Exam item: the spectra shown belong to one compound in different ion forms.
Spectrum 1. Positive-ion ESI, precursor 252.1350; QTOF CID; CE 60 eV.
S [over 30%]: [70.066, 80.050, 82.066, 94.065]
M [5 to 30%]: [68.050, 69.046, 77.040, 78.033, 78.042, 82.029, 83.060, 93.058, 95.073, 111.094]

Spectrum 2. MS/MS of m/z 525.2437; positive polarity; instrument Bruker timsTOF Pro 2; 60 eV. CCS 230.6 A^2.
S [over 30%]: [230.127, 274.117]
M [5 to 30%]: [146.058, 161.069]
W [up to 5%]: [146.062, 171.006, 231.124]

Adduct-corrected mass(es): 251.1277 from 252.1350 as [M+H]+; 251.1272 from 525.2437 as [2M+Na]+.
What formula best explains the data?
C12H17N3O3
Write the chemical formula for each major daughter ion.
from the [2M+Na]+ precursor, 274.117 C12H17N3NaO3+, 230.127 C11H17N3NaO+, 161.069 C7H10N2NaO+, 146.058 C7H9NNaO+
Proposed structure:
CCCc1nn(C2CCN(C3CC3)C2=O)c(=O)o1
